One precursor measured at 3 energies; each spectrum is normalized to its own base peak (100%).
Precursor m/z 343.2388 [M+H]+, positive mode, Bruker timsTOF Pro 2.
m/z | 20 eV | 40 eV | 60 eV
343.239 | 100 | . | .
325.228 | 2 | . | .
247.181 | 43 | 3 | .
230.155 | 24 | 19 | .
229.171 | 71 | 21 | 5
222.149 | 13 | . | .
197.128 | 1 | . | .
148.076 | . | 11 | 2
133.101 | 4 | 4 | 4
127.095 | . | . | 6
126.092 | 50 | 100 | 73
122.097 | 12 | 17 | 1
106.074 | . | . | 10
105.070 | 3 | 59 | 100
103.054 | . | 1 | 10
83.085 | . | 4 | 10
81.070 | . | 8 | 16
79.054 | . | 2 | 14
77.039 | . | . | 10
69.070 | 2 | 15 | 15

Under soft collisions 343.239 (C21H31N2O2+) leads; under hard collisions 105.070 (C8H9+) leads.
{"fragments": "247.181 C15H23N2O+; 230.155 C15H20NO+; 229.171 C15H21N2+; 222.149 C13H20NO2+; 148.076 C9H10NO+; 126.092 C7H12NO+; 122.097 C8H12N+; 105.070 C8H9+", "formula": "C21H30N2O2", "smiles": "O=C(NCCc1ccccc1)C1CCC(NC(=O)C2CCCC2)CC1"}
